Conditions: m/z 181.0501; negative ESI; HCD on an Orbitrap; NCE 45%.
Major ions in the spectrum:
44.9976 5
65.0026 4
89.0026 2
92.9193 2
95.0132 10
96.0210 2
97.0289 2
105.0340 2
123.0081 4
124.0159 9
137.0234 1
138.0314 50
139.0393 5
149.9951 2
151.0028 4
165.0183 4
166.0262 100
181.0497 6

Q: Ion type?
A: [M-H]-
Q: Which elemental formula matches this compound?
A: C9H10O4
Q: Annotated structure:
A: COc1cc(O)cc(O)c1C(C)=O
Q: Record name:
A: 1-(2,4-Dihydroxy-6-methoxyphenyl)ethan-1-one
Q: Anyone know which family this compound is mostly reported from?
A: Asteraceae
